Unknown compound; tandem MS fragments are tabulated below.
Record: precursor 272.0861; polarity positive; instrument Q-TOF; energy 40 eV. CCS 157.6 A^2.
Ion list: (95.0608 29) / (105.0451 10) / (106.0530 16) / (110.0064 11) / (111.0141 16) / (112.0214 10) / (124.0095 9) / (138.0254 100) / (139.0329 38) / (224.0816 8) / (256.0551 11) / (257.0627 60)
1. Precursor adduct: [M+H]+
2. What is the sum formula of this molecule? C14H13N3OS
3. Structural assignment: COc1ccccc1-c1nc(-c2cnn(C)c2)cs1
4. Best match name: 2-(2-methoxyphenyl)-4-(1-methyl-1H-pyrazol-4-yl)-1,3-thiazole
